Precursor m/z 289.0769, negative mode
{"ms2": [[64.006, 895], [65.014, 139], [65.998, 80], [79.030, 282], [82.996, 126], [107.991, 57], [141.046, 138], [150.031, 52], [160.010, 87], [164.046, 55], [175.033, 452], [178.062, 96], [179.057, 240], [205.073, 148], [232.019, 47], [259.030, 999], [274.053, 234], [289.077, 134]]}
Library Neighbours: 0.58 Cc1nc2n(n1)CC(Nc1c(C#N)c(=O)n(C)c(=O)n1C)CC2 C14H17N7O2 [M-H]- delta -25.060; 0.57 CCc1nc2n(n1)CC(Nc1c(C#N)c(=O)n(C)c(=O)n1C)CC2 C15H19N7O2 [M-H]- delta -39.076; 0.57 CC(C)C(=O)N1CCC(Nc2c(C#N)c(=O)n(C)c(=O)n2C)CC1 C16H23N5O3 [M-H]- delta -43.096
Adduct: [M-H]-
Formula: C13H14N4O2S
Fragments: 274.053 C12H10N4O2S-, 259.030 C11H7N4O2S-, 205.073 C9H9N4O2-, 179.057 C7H7N4O2-, 82.996 C4H3S-
Smiles: CC(Nc1c(C#N)c(=O)n(C)c(=O)n1C)c1ccsc1
Name: 1,3-dimethyl-2,4-dioxo-6-{[1-(thiophen-3-yl)ethyl]amino}-1,2,3,4-tetrahydropyrimidine-5-carbonitrile
Instrument: Orbitrap ID-X
Collision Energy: NCE 45
